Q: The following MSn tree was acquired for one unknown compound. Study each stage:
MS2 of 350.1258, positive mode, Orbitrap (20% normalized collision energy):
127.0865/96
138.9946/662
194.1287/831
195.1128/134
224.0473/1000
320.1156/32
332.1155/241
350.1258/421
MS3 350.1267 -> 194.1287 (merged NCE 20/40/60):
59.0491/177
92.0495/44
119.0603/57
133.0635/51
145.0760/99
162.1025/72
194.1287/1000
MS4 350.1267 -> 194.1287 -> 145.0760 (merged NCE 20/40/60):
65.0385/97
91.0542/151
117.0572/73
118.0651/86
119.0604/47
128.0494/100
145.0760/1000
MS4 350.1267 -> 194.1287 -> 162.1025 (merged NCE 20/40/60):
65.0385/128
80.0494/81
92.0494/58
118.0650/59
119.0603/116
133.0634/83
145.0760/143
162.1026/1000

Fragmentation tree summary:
C17H21ClN3O3+ -(C7H5ClO2)-> C10H16N3O+ -(CH7NO)-> C9H9N2+
C17H21ClN3O3+ -(C7H5ClO2)-> C10H16N3O+ -(CH4O)-> C9H12N3+
1. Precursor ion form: [M+H]+
2. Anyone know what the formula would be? C17H20ClN3O3
3. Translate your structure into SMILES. COCCn1cc(C2OCCC2NC(=O)c2ccc(Cl)cc2)cn1
